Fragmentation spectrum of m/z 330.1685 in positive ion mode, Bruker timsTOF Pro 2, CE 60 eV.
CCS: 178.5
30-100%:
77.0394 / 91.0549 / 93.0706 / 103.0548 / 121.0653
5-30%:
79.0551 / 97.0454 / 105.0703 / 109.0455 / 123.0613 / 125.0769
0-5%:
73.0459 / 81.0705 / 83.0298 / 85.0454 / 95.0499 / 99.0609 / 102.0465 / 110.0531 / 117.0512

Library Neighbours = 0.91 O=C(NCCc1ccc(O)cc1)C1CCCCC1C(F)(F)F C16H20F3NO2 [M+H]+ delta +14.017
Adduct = [M+H]+
Neutral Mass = 329.1603
Candidate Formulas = C13H28ClNO6 (+2.2 ppm), C17H22F3NO2 (+2.9 ppm), C13H29Cl2N3O2 (-7.5 ppm), C16H24FNO5 (-8.0 ppm), C20H19N5 (-8.6 ppm); 37 CHNOPSFCl formulas within 10 ppm
Formula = C17H22F3NO2
Groups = amide, phenol, benzene ring, trifluoromethyl
Smiles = CC(C(=O)NCC1CCCC(C(F)(F)F)C1)c1cccc(O)c1
